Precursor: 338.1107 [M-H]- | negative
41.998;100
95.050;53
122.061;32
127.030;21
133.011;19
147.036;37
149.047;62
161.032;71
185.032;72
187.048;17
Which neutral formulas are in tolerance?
C11H17ClF3N7 (-1.9 ppm), C16H22ClN3OS (+2.3 ppm), C22H14FN3 (+2.4 ppm), C15H27Cl2NOS (-3.1 ppm), C16H16F3N3O2 (-4.4 ppm); 32 CHNOPSFCl formulas within 5 ppm
What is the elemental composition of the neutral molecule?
C16H16F3N3O2
Diagnostic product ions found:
41.998 = cyanate
Deduced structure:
Cc1cc(C(=O)NC2CN(c3cc(C(F)(F)F)ccn3)C2)c(C)o1
Instrument:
Orbitrap ID-X
Which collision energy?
NCE 60
